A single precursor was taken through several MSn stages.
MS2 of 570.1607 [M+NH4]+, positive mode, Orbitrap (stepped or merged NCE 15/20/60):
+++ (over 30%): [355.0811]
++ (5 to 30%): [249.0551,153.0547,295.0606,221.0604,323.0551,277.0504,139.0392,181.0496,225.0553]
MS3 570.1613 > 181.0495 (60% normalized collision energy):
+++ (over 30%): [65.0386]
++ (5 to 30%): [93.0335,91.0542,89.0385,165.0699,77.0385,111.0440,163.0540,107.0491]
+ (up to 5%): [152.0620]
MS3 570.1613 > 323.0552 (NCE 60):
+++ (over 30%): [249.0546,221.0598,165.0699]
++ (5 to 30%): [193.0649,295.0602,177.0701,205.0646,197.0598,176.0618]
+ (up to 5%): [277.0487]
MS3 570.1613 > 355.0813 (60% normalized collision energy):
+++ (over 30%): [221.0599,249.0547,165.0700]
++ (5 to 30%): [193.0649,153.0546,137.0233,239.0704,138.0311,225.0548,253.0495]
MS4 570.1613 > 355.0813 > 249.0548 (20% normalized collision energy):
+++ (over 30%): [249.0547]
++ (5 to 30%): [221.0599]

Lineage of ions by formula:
C28H28NO12+ -(C19H19NO8)-> C9H9O4+
C28H28NO12+ -(C10H17NO6)-> C18H11O6+
C28H28NO12+ -(C9H13NO5)-> C19H15O7+ -(C3H6O4)-> C16H9O3+
1. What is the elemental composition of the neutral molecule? C28H24O12
2. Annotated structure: COC(=O)C1c2c(C=CC(=O)OC(Cc3ccc(O)c(O)c3)C(=O)O)ccc(O)c2OC1c1ccc(O)c(O)c1
3. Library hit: Monomethyl lithospermate
4. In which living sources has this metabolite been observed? Salvia miltiorrhiza, Lithospermum erythrorhizon
